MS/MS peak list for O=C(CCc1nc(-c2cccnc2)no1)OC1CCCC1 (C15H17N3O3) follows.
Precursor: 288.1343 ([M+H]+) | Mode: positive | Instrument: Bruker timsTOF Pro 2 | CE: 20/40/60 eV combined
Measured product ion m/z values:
Ion m/z | 78.035 | 79.043 | 105.045 | 120.056 | 121.040 | 161.059 | 220.073 | 288.135
height | 2 | 3 | 21 | 7 | 63 | 4 | 100 | 61
ion | C5H4N+ | C5H5N+ | - | C6H6N3+ | C6H5N2O+ | - | C10H10N3O3+ | C15H18N3O3+
